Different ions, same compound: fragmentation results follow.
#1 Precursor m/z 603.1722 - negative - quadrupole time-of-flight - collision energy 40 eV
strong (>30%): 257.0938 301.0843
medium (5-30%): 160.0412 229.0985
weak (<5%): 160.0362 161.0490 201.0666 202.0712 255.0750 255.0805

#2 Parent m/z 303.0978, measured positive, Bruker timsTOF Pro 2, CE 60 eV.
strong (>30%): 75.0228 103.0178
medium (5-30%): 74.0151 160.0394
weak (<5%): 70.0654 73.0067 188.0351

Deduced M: 302.0897 from 603.1722 as [2M-H]-, 302.0905 from 303.0978 as [M+H]+.
Anyone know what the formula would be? C15H14N2O5. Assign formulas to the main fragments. from the [2M-H]- precursor, 301.0843 C15H13N2O5-; 257.0938 C14H13N2O3-; 229.0985 C13H13N2O2-; 201.0666 C11H9N2O2-; 160.0412 C9H6NO2-. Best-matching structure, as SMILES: CN1C(=O)c2ccc(C(=O)N3CCCC3C(=O)O)cc2C1=O.
